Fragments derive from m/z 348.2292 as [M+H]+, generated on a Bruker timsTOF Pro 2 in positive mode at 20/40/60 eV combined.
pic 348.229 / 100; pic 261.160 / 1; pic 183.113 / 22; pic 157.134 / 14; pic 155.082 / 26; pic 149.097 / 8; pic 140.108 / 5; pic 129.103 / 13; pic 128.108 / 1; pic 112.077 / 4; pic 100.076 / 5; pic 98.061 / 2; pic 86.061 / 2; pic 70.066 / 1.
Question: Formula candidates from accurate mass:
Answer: C12H29N9OS (+1.0 ppm), C19H29N3O3 (+3.0 ppm), C14H30ClN7O (+5.4 ppm), C14H29F4N3O2 (+6.7 ppm), C14H27F2N7O (-7.5 ppm); 19 CHNOPSFCl formulas within 10 ppm
Question: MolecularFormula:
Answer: C19H29N3O3
Question: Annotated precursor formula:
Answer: C19H30N3O3+
Question: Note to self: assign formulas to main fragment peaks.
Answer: 183.113 C9H15N2O2+; 157.134 C8H17N2O+; 155.082 C7H11N2O2+; 149.097 C10H13O+; 140.108 C8H14NO+; 129.103 C6H13N2O+; 112.077 C6H10NO+; 100.076 C5H10NO+
Question: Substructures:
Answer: phenol, tertiary amine, urea, benzene ring, morpholine, pyrrolidine
Question: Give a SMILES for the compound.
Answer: Cc1cc(CCNC(=O)N2CCC(N3CCOCC3)C2)cc(C)c1O
Question: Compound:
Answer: N-[2-(4-hydroxy-3,5-dimethylphenyl)ethyl]-3-(morpholin-4-yl)pyrrolidine-1-carboxamide
